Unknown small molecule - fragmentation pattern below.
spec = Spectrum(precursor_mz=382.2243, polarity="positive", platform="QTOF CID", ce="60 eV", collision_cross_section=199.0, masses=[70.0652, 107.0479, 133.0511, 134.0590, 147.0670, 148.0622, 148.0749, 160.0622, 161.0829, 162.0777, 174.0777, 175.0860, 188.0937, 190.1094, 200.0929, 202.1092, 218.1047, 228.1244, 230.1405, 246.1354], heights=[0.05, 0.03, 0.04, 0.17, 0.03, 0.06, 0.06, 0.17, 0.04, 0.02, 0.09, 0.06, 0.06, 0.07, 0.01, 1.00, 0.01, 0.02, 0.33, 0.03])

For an [M+H]+ ion, the uncharged species has mass 382.2243 - 1.0073 = 381.2170 Da.
Tolerance 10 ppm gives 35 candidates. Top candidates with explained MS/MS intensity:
C21H27N5O2 +1.4 ppm, 100%
C19H26F3N5 +7.9 ppm, 100%
C16H25F2N9 -8.1 ppm, 100%
Same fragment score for C21H27N5O2 and C19H26F3N5; reported formula C21H27N5O2 (error +1.4 ppm, RDBE 11).
Subformula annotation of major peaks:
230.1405 C12H16N5+, loss of C9H12O2
202.1092 C10H12N5+, loss of C11H16O2
190.1094 C9H12N5+, loss of C12H16O2
174.0777 C8H8N5+, loss of C13H20O2
160.0622 C7H6N5+, loss of C14H22O2
Fragments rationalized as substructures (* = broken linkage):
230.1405 *CC(*)Cn1cnc2c(N3CCCC3)ncnc21
202.1092 *Cn1cnc2c(N3CCCC3)ncnc21
190.1094 *n1cnc2c(N3CCCC3)ncnc21
Identified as c1(C)c(C)ccc(C)c1OCC(O)Cn1cnc2c(N3CCCC3)ncnc21 (molecular formula C21H27N5O2).
